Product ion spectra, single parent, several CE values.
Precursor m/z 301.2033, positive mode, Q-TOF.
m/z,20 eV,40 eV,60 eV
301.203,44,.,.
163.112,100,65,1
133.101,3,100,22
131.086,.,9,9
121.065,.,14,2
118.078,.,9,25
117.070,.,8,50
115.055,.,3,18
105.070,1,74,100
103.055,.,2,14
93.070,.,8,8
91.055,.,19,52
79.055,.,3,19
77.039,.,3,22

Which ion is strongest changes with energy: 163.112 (C11H15O+) at the low end, 105.070 (C8H9+) at the high end.
Question: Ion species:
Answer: [M+H]+
Question: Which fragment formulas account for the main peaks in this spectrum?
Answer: 163.112 C11H15O+, 133.101 C10H13+, 121.065 C8H9O+, 118.078 C9H10+, 117.070 C9H9+, 115.055 C9H7+, 105.070 C8H9+, 103.055 C8H7+
Question: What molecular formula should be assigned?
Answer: C17H24N4O
Question: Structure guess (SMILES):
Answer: COc1ccc(C(C)C)cc1CN1CCCC1c1ncn[nH]1
